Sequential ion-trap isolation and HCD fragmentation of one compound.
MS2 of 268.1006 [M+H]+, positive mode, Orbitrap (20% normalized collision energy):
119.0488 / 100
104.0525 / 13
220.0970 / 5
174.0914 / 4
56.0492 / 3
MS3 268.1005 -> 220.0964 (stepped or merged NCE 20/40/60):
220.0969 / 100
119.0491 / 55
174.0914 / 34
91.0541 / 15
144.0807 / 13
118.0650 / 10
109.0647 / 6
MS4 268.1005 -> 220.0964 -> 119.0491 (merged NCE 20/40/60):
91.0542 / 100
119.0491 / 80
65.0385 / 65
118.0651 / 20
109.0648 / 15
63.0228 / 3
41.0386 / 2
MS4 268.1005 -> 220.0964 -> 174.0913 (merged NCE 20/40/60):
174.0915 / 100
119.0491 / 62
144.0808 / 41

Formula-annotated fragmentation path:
C13H18NO3S+ -(CH4S)-> C12H14NO3+ -(C4H7NO2)-> C8H7O+
C13H18NO3S+ -(CH4S)-> C12H14NO3+ -(CH2O2)-> C11H12NO+
Elemental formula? C13H17NO3S. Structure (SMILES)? c1cc(C)ccc1C(=O)NC(CCSC)C(=O)O.
